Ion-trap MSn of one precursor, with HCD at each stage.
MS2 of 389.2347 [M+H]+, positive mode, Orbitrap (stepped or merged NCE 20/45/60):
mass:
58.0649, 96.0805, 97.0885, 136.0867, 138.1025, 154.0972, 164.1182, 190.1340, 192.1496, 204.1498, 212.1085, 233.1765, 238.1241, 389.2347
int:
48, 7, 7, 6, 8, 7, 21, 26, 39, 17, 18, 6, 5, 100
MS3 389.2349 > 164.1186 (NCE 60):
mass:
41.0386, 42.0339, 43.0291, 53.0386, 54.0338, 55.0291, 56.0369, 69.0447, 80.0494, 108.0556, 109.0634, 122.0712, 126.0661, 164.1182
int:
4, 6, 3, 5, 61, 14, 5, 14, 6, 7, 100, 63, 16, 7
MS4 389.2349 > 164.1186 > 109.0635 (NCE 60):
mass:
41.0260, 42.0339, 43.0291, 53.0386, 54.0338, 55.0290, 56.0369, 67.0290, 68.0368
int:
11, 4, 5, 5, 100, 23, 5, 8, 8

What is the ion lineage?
C21H30FN4O2+ -(C12H16FNO2)-> C9H14N3+ -(C4H7)-> C5H7N3+
1. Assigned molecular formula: C21H29FN4O2
2. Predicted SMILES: OC(COc1ccccc1F)CN1CCCC(c2nnc3n2CCCCC3)C1
